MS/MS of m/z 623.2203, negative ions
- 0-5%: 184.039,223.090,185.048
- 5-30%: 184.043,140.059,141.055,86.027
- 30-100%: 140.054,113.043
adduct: [2M-H]-
formula: C14H20N2O4S
smiles: CC(C)(C)c1ncsc1C(=O)N1CCOC(CC(=O)O)C1
instrument: Bruker timsTOF Pro 2
collision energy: 60 eV
ccs: 238.5
